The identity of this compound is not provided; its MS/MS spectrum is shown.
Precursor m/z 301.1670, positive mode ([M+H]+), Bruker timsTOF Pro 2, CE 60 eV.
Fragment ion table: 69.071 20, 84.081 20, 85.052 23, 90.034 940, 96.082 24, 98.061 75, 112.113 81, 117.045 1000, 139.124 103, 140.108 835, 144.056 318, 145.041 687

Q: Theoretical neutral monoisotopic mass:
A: 300.1586
Q: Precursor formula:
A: C16H21N4O2+
Q: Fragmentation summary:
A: 145.041 C8H5N2O+; 140.108 C8H14NO+; 117.045 C7H5N2+
Q: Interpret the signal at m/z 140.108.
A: C8H14NO+
Q: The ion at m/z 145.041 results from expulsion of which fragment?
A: C8H16N2O
Q: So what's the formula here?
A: C16H20N4O2
Q: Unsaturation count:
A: 9
Q: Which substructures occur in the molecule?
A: amide, lactam, benzene ring, pyrazole
Q: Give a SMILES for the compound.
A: O=C(NCCN1CCCCCC1=O)c1cccc2cn[nH]c12
